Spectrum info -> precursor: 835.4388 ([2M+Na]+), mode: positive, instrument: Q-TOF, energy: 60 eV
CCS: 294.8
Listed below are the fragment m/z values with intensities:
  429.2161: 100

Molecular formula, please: C25H30N2O3.
